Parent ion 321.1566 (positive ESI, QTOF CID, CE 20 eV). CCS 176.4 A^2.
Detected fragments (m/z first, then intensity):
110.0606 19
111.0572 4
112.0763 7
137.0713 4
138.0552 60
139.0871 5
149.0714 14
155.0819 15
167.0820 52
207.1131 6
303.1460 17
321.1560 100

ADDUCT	[M+H]+
NEUTRAL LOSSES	H2O (water) to 303.1460
FORMULA	C15H20N4O4
SMILES	CCc1nc(C)c(C(=O)NC2COCC2Oc2cnn(C)c2)o1
